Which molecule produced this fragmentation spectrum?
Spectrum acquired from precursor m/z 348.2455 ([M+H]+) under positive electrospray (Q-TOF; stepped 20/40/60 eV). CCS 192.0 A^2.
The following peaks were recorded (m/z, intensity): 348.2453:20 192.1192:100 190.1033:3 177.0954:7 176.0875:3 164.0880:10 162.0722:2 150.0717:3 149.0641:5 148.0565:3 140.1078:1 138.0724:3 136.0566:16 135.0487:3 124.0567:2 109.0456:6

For [M+H]+ the neutral molecule weighs 348.2455 - 1.0073 = 347.2382.
The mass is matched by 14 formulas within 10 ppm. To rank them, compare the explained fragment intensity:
C20H30FN3O +2.7 ppm, 100%
C15H33N5O2S +7.9 ppm, 97%
C13H27F2N9 +7.1 ppm, 15%
C10H28F3N9O +3.8 ppm, 3%
m/z 109.0456 is explained by C20H30FN3O as C7H6F+; no subformula of C15H33N5O2S matches it.
On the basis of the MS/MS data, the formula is C20H30FN3O (+2.7 ppm; 7 rings and double bonds).
Fragment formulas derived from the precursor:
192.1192 C12H15FN+, loss of C8H16N2O
190.1033 C12H13FN+, loss of C8H18N2O
177.0954 C11H12FN+, loss of C9H19N2O
164.0880 C10H11FN+, loss of C10H20N2O
150.0717 C9H9FN+, loss of C11H22N2O
149.0641 C9H8FN+, loss of C11H23N2O
136.0566 C8H7FN+, loss of C12H24N2O
109.0456 C7H6F+, loss of C13H25N3O; fluorobenzyl
Interpreted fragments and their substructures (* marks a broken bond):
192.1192 *C1CCCN(c2ccc(F)cc2C)C1
190.1033 *C1CCCN(c2ccc(F)cc2C)C1
177.0954 *c1cc(F)ccc1N1CCCC(*)C1
109.0456 *c1ccc(F)cc1C
The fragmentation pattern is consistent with CC(=O)NC1CCC(NC2CCCN(c3ccc(F)cc3C)C2)CC1, formula C20H30FN3O.
